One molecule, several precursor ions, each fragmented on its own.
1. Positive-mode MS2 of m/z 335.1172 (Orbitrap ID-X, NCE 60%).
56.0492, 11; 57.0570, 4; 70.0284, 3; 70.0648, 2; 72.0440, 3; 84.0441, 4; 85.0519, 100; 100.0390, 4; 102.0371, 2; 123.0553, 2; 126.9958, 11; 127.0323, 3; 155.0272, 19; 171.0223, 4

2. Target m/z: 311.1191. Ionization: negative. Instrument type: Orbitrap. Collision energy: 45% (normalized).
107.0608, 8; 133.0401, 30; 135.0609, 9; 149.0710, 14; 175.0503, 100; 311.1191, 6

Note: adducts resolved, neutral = 312.1280 from 335.1172 as [M+Na]+, 312.1264 from 311.1191 as [M-H]-.
Q: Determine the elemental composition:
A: C18H17FN2O2
Q: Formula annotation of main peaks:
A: from the [M+Na]+ precursor, 85.0519 C4H7NO+, 84.0441 C4H6NO+, 57.0570 C3H7N+, 56.0492 C3H6N+
Q: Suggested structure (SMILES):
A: CC(=O)Nc1cccc(NC(=O)C2(c3ccc(F)cc3)CC2)c1
